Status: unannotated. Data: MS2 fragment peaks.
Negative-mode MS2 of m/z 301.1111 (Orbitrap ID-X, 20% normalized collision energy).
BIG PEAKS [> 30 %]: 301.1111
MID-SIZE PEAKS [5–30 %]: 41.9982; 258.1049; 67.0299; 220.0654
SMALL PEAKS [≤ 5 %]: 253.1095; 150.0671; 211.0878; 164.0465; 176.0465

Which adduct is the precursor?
[M-H]-
Exact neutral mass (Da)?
302.1179
Best-fit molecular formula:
C15H15FN4O2
Functional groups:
imide; urea; benzene ring; pyrazole; aryl fluoride
Annotation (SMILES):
Cc1ccc(F)c(N2C(=O)NC(C)(Cn3cccn3)C2=O)c1
